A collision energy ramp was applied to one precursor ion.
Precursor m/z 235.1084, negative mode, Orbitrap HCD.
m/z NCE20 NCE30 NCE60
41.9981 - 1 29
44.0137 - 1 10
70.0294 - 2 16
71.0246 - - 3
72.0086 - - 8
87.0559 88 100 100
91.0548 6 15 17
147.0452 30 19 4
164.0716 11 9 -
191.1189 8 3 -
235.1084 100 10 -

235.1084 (C12H15N2O3-) dominates at low energy and 87.0559 (C3H7N2O-) at high energy.
Question: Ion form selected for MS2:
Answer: [M-H]-
Question: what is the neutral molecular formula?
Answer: C12H16N2O3
Question: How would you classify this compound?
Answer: Amino acids, peptides, and analogues
Question: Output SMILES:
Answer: CC(N)C(=O)NC(Cc1ccccc1)C(=O)O
Question: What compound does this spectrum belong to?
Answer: Ala-phe
